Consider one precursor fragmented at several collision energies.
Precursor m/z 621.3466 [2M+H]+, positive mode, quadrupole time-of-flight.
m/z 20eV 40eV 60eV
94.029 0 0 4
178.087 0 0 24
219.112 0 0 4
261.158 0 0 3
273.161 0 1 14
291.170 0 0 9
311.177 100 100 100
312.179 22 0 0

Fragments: 311.177 C16H24FN2O3+; 178.087 C10H12NO2+
Formula: C16H23FN2O3
Smiles: CC(C)Cc1cc(C(=O)N2CCCC(F)(CO)C2)cc(O)n1
